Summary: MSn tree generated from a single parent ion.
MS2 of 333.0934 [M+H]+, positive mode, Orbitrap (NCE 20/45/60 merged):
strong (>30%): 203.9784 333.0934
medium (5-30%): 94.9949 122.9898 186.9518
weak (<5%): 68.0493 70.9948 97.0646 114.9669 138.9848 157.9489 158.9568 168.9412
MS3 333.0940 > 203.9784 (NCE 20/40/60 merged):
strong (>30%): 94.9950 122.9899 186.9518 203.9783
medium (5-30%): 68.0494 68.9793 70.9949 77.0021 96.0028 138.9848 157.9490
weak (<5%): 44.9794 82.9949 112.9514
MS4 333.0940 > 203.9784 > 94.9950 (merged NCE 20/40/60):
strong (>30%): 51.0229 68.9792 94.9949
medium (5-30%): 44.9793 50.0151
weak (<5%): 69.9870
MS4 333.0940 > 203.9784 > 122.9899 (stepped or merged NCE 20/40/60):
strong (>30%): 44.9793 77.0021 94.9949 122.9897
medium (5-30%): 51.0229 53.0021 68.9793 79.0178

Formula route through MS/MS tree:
C13H21N2O4S2+ -(C7H15NO)-> C6H6NO3S2+ -(CH3NO3S)-> C5H3S+
C13H21N2O4S2+ -(C7H15NO)-> C6H6NO3S2+ -(H3NO2S)-> C6H3OS+
Formula: C13H20N2O4S2
Name: N,3-dimethyl-N-[(oxan-3-yl)methyl]-5-sulfamoylthiophene-2-carboxamide
Smiles: C(=O)(c1sc(S(N)(=O)=O)cc1C)N(C)CC1CCCOC1
